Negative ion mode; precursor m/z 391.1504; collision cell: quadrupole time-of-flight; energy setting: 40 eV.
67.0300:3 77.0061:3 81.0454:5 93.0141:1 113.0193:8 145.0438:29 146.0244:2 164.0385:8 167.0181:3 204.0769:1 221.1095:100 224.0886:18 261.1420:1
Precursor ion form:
[M+HCOO]-
Formulas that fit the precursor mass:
C16H24F2N2O2S (-1.3 ppm), C22H22N2S (+5.3 ppm), C19H18N6O (-5.8 ppm), C12H20F2N8S (+6.4 ppm), C24H23Cl (+9.7 ppm); 68 CHNOPSFCl formulas within 10 ppm
Formula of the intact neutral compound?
C16H24F2N2O2S
What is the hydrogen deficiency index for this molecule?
5
Structure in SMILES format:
c1(F)ccc(C(NC(=O)NC(C)CS(C)=O)C(C)(C)C)c(F)c1
Annotated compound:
1-[1-(2,4-difluorophenyl)-2,2-dimethylpropyl]-3-(1-methanesulfinylpropan-2-yl)urea
